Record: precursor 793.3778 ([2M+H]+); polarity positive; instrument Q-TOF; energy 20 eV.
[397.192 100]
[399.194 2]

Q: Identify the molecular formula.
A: C23H25FN2O3
